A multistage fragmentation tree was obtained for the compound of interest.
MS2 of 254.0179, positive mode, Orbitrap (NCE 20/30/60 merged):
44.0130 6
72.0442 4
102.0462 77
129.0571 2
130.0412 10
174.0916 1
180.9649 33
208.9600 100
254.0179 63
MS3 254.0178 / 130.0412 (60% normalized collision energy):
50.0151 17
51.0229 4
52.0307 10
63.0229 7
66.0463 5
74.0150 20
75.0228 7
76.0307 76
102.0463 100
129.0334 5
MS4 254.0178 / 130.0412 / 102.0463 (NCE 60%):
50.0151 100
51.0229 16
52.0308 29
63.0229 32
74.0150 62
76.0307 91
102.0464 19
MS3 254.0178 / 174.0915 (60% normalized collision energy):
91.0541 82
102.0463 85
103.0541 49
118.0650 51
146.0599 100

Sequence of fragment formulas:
C11H13BrNO+, minus C2H7BrN gives C9H6O+, minus CO gives C8H6+
C11H13BrNO+, minus BrH gives C11H12NO+
What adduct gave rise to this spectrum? [M+H]+. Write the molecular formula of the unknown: C11H12BrNO. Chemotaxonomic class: Cinnamic acid amides. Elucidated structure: CCNC(=O)C=Cc1cccc(Br)c1. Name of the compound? Cinromide.
